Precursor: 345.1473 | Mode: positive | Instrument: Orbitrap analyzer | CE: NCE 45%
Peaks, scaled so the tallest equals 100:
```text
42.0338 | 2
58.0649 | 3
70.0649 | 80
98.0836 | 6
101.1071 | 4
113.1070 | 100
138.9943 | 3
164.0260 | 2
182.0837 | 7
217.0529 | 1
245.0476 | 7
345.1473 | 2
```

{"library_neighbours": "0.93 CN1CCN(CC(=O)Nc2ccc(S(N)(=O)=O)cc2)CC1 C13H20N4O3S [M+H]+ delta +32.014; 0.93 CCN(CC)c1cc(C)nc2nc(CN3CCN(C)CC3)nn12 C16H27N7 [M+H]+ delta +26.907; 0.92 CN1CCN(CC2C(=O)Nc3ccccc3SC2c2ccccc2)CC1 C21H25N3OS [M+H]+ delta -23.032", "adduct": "[M+H]+", "neutral_mass": "344.1404", "formula": "C18H21ClN4O", "smiles": "C1CN(CC(C#N)Cc2cc(-c3ccccc3Cl)on2)CCN1C"}
